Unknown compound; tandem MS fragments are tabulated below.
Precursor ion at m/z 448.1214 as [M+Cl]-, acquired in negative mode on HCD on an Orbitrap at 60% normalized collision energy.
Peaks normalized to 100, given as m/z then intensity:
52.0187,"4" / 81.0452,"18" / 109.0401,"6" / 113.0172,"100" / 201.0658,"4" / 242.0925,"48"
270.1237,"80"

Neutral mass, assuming [M+Cl]-: 448.1214 - 34.9694 = 413.1520 Da.
Mass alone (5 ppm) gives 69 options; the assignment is C20H23N5O3S, error -0.4 ppm, RDBE 12.
Annotated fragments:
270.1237 C15H16N3O2-, loss of C5H7ClN2OS
242.0925 C13H12N3O2-, loss of C7H11ClN2OS
113.0172 C4H5N2S-, loss of C16H18ClN3O3
109.0401 C5H5N2O-, loss of C15H18ClN3O2S
81.0452 C4H5N2-, loss of C16H18ClN3O3S
Which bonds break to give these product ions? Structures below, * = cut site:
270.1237 *CN1CCC2(CC1)NC(=O)N(Cc1ccccc1)C2=O
113.0172 *Nc1nc(C)cs1
The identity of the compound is Cc1csc(NC(=O)CN2CCC3(CC2)NC(=O)N(Cc2ccccc2)C3=O)n1, formula C20H23N5O3S.
Other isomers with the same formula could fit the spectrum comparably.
